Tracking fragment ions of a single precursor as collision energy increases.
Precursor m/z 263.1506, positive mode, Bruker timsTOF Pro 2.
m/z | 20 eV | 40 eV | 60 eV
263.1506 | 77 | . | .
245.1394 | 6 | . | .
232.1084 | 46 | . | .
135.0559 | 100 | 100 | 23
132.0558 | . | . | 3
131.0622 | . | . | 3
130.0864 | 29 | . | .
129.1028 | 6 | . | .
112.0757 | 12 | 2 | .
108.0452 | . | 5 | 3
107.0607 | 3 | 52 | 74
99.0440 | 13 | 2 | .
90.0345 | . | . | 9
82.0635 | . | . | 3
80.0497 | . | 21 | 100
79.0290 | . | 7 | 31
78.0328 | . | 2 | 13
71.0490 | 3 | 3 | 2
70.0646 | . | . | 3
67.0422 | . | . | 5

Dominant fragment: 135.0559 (C7H7N2O+) at low energy, 80.0497 (C5H6N+) at high energy.
Determine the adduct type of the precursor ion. [M+H]+. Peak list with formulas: 232.1084 C12H14N3O2+; 135.0559 C7H7N2O+; 112.0757 C6H10NO+; 107.0607 C6H7N2+; 80.0497 C5H6N+; 79.0290 C4H3N2+; 78.0328 C5H4N+. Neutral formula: C13H18N4O2. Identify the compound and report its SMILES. CCc1ncncc1C(=O)NC1CCC(=O)N(C)C1.
